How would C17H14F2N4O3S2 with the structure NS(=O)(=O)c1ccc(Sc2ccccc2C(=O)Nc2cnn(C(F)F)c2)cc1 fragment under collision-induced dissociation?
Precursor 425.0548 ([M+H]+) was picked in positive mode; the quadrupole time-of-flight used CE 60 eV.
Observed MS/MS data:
- S (>30%): 184.035; 212.029; 213.037 [C13H9OS+]
- M (5-30%): 183.026 [C12H7S+]; 211.022; 139.055; 231.028; 222.037; 223.045; 200.029; 224.064; 202.025
